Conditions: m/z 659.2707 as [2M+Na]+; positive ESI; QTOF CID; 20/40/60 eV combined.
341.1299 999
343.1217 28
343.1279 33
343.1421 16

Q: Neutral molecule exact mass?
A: 318.1402
Q: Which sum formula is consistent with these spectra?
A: C17H22N2O2S
